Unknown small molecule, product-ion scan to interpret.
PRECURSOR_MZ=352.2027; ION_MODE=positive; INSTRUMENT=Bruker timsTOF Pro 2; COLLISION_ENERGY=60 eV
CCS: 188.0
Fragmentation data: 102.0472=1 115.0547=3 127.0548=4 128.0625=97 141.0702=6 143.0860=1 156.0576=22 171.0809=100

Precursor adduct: [M+H]+
Uncharged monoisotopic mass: 351.1947
Looking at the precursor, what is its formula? C21H26N3O2+
Major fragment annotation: 171.0809 C12H11O+; 141.0702 C11H9+; 128.0625 C10H8+; 127.0548 C10H7+
State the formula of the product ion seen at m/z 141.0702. C11H9+
Single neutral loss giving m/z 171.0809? C9H15N3O
Which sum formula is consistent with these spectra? C21H25N3O2
How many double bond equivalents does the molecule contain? 11
Substructures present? methoxy; secondary amine; benzene ring; imidazole
Structure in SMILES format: COc1ccc2cc(CNCC3CCOC3c3nccn3C)ccc2c1
